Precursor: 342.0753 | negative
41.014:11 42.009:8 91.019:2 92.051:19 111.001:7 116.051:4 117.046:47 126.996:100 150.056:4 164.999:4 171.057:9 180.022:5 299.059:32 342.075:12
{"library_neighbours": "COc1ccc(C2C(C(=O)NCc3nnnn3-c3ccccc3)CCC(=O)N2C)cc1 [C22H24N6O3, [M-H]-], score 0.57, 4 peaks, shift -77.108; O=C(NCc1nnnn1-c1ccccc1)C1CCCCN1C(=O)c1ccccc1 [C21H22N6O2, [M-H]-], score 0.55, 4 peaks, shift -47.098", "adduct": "[M-H]-", "neutral_mass": "343.0836", "candidate_formulas": "C22H14FNS (-1.5 ppm), C19H12F3NO2 (+1.6 ppm), C16H14ClN5O2 (-3.0 ppm), C10H19Cl2N5O4 (+3.4 ppm), C9H18F5N3OS2 (+4.2 ppm); 47 CHNOPSFCl formulas within 5 ppm", "formula": "C16H14ClN5O2", "groups": "amide, benzene ring, aryl chloride", "smiles": "O=C(COc1ccc(Cl)cc1)NCc1nnnn1-c1ccccc1", "instrument": "Orbitrap ID-X, MSn scans merged into one pseudo-MS2", "collision_energy": "stepped or merged NCE 15/20/40/60"}
